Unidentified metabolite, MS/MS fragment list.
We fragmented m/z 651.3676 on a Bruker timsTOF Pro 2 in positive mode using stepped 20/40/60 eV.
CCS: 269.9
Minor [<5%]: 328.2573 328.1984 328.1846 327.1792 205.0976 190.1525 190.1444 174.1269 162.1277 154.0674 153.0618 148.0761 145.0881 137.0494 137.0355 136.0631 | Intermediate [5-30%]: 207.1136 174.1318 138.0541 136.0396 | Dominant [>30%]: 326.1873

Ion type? [2M+H]+. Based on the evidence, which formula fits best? C19H23N3O2. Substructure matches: amide, aniline nitrogen, benzene ring, pyridine. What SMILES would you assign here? CCC1CN(C)c2ccccc2CN1C(=O)c1ccc(=O)n(C)c1.
